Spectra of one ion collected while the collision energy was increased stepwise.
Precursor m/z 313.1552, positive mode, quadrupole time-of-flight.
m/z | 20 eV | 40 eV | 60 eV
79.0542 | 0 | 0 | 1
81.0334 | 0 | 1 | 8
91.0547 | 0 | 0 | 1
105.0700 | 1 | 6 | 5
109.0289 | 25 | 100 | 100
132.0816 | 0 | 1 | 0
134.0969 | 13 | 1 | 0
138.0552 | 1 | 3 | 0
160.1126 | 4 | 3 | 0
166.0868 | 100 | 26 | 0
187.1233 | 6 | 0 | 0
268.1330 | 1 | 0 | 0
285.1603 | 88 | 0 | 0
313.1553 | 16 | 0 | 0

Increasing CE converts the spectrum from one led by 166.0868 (C9H12NO2+) to one led by 109.0289 (C6H5O2+).
Adduct	[M+H]+
Fragments	285.1603 C17H21N2O2+; 166.0868 C9H12NO2+; 134.0969 C9H12N+; 109.0289 C6H5O2+
Formula	C18H20N2O3
Smiles	C(c1ccccc1)C1C(=O)NCCCN1C(=O)c1coc(C)c1
